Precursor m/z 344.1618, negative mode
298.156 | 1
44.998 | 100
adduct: [M+HCOO]-
neutral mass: 299.1634
candidate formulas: C17H21N3O2 (+0.7 ppm), C12H24F3N3S (-2.4 ppm), C14H22FN3O3 (-3.1 ppm); 11 CHNOPSFCl formulas within 5 ppm
formula: C17H21N3O2
precursor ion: C18H22N3O4-
smiles: CC1(NC(=O)Cc2cnn(-c3ccccc3)c2)CCOCC1
instrument: Orbitrap ID-X
collision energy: NCE 15
